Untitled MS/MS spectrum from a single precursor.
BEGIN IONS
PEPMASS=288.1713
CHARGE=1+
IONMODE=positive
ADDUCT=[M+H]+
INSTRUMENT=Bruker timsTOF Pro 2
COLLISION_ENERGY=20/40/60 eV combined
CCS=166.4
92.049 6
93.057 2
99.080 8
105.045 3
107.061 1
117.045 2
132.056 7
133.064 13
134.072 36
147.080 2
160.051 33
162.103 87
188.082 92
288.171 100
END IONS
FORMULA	C16H21N3O2
RDBE	8
SMILES	CCn1c(NC(=O)C2CCCOC2C)nc2ccccc21
